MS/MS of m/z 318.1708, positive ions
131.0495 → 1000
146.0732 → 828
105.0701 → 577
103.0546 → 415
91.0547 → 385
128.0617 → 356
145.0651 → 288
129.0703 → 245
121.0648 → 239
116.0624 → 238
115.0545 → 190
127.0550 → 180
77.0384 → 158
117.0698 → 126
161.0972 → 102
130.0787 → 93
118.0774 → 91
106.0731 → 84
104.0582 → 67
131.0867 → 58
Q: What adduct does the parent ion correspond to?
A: [M+H]+
Q: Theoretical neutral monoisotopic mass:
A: 317.1627
Q: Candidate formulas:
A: C18H23NO4 (+2.6 ppm), C16H25F2NOS (+3.3 ppm), C13H21F2N5O2 (-8.9 ppm); 25 CHNOPSFCl formulas within 10 ppm
Q: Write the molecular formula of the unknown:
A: C18H23NO4
Q: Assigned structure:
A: COc1cc(C2(C(=O)N3CCCC(C(=O)O)C3)CC2)ccc1C
Q: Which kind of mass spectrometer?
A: Bruker timsTOF Pro 2
Q: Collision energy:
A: 60 eV
Q: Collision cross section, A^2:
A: 175.4
